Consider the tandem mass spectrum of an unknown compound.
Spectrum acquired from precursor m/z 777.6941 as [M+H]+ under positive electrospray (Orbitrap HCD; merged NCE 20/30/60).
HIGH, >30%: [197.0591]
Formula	C15H11I4NO4
Groups	carboxylic acid, phenol, primary amine, benzene ring
Smiles	NC(Cc1cc(I)c(Oc2cc(I)c(O)c(I)c2)c(I)c1)C(=O)O
Name	L-thyroxine
